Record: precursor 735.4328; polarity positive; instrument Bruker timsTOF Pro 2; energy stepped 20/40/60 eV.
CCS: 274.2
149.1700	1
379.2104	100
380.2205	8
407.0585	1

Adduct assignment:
[2M+Na]+
Which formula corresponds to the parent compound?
C20H28N4O2
Which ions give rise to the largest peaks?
379.2104 C20H28N4NaO2+
